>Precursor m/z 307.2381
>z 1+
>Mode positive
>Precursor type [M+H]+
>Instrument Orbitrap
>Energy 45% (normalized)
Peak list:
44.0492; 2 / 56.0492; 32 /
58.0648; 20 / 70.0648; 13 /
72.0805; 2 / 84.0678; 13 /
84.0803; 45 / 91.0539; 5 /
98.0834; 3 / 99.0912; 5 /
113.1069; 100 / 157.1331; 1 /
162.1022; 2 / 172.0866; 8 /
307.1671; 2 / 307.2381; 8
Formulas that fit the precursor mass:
C18H30N2O2 (+0.3 ppm), C11H30N8S (-1.9 ppm), C13H31ClN6 (+3.1 ppm), C15H31FN2O3 (-3.4 ppm)
Molecular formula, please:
C18H30N2O2
To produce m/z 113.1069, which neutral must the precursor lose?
C12H18O2
Structural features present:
secondary amine, tertiary amine, benzene ring, piperazine
Give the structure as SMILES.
Cc1ccc(C(C)C)c(OCCOCCN2CCNCC2)c1
